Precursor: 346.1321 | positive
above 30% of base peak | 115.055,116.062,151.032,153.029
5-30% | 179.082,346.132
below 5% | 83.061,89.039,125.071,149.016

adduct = [M+H]+
formula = C18H20ClN3O2
groups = amide; benzene ring; aryl chloride
smiles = O=C(CCCc1nc(C2CC2)no1)N1CCC1c1ccc(Cl)cc1
instrument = Bruker timsTOF Pro 2
collision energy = 20/40/60 eV combined
ccs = 185.5
